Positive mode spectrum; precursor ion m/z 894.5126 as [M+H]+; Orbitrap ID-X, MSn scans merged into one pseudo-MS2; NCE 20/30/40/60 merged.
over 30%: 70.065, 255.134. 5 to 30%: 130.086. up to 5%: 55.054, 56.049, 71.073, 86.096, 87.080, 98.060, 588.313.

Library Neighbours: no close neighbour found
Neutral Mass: 893.5051
Formula: C50H67N7O8
Fragments: 255.134 C12H19N2O4+; 130.086 C6H12NO2+; 70.065 C4H8N+
Class: Amino acids, peptides, and analogues
Name: Ombitasvir
Smiles: c1(NC(=O)C2CCCN2C(=O)C(NC(=O)OC)C(C)C)ccc(C2CCC(c3ccc(NC(=O)C4CCCN4C(=O)C(NC(=O)OC)C(C)C)cc3)N2c2ccc(C(C)(C)C)cc2)cc1
